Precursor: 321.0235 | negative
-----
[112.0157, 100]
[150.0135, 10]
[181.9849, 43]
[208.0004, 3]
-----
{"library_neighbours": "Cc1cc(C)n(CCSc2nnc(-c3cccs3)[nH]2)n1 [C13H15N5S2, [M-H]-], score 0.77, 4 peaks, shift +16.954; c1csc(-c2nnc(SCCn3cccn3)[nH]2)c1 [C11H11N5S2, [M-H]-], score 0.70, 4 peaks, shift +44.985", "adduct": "[M-H]-", "formula": "C11H10N6O2S2", "groups": "nitro; thioether; thiophene; pyrazole", "smiles": "O=[N+]([O-])c1cnn(CCSc2nnc(-c3cccs3)[nH]2)c1", "instrument": "Bruker timsTOF Pro 2", "collision_energy": "40 eV", "ccs": "171.8"}
